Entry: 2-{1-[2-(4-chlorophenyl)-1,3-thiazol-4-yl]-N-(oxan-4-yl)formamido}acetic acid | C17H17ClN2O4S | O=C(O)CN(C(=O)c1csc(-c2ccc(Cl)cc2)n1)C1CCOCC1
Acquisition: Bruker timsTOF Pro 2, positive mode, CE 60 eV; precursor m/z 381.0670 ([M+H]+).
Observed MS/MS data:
193.9829 (100, C9H5ClNS+), 221.9784 (93, C10H5ClNOS+), 150.0110 (62), 159.0143 (22), 166.9722 (10), 162.0110 (7), 158.0065 (5, C9H4NS+), 239.9886 (4), 111.0003 (4, C6H4Cl+), 84.9748 (3)
Ion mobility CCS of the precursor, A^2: 188.9
